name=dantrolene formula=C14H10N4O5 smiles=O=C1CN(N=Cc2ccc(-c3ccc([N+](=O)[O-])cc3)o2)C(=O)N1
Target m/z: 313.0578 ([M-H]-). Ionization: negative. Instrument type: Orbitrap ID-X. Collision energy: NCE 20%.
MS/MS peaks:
>30%: m/z 41.9981	313.0569	228.0407
5-30%: m/z 270.0513	214.0502	200.0347	99.0195
